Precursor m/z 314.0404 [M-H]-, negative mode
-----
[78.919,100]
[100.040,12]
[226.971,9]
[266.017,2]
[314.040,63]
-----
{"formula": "C13H18BrNO3", "fragments": "100.040 C4H6NO2-, 78.919 Br-", "smiles": "Cc1cc(C)c(Br)c(C(=O)NC(C)(CO)CO)c1", "name": "2-bromo-N-(1,3-dihydroxy-2-methylpropan-2-yl)-3,5-dimethylbenzamide", "instrument": "Bruker timsTOF Pro 2", "collision_energy": "stepped 20/40/60 eV", "ccs": "165.7"}
